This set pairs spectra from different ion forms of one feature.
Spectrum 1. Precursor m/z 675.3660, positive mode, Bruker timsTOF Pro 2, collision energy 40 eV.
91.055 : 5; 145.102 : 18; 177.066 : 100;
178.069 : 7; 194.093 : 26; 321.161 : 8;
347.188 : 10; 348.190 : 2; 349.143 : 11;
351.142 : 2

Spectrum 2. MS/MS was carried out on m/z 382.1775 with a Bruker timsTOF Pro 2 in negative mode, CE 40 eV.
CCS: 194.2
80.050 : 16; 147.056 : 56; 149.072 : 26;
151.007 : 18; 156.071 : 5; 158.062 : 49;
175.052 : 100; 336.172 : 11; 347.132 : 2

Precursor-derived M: 337.1794 from 675.3660 as [2M+H]+; 337.1793 from 382.1775 as [M+HCOO]-.
Question: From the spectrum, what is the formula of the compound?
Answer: C20H23N3O2
Question: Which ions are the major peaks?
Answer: from the [2M+H]+ precursor, 321.161 C20H21N2O2+, 194.093 C9H12N3O2+, 177.066 C9H9N2O2+, 145.102 C11H13+, 91.055 C7H7+
Question: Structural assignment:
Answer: NC(=O)c1cccc(CNC(=O)NC(c2ccccc2)C2CCC2)c1
Question: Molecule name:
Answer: 3-[({[cyclobutyl(phenyl)methyl]carbamoyl}amino)methyl]benzamide
